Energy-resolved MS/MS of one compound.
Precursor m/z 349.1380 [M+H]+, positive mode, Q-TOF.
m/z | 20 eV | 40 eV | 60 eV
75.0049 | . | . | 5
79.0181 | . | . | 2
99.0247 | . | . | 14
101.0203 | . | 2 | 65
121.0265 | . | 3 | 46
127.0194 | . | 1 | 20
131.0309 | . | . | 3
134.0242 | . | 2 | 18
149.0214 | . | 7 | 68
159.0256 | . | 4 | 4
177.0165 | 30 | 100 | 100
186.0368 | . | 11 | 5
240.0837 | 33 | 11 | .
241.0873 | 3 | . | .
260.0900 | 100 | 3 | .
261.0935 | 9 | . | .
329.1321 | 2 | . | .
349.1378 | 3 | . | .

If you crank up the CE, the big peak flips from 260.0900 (C12H13F3NO2+) to 177.0165 (C7H4F3O2+).
Q: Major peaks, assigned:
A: 260.0900 C12H13F3NO2+, 177.0165 C7H4F3O2+, 149.0214 C6H4F3O+, 134.0242 C7H4NO2+, 121.0265 C5H4F3+
Q: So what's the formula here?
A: C15H19F3N2O4
Q: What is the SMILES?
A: Cc1cc(C(=O)N2CCCC(OC(=O)N(C)C)C2)c(C(F)(F)F)o1
